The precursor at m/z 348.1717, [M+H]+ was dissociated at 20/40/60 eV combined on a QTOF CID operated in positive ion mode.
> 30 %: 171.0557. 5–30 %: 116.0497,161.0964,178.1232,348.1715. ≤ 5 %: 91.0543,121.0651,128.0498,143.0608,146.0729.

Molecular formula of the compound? C21H21N3O2. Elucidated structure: COc1ccc(C2CCCN2C(=O)Nc2cccc3cnccc23)cc1. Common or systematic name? N-(isoquinolin-5-yl)-2-(4-methoxyphenyl)pyrrolidine-1-carboxamide.
